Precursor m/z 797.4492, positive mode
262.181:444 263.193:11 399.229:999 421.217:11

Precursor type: [2M+H]+
Molecular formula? C23H30N2O4
Can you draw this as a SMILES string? CC(C)C(NC(=O)C12CC3CC(CC(C3)C1)C2)C(=O)Nc1ccc2c(c1)OCO2
MS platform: Bruker timsTOF Pro 2
CE: 20 eV
Collision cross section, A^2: 284.9
